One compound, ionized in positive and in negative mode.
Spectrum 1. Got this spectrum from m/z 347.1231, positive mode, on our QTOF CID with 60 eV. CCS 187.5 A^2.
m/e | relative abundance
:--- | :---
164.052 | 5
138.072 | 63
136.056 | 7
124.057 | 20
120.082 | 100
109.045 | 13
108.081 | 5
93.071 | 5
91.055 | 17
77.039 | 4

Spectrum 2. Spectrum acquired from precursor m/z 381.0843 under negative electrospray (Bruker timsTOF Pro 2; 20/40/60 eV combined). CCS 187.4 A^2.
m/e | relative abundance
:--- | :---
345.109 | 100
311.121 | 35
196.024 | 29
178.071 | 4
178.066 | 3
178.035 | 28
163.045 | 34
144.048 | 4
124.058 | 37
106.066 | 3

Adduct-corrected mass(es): 346.1158 from 347.1231 as [M+H]+; 346.1149 from 381.0843 as [M+Cl]-.
Formula: C18H19FN2O2S
Fragments: from the [M+Cl]- precursor, 345.109 C18H18FN2O2S-, 196.024 C9H7FNOS-, 124.058 C7H7FN-
Smiles: Cc1ccc(NC(=O)CSCC(=O)Nc2cc(F)ccc2C)cc1
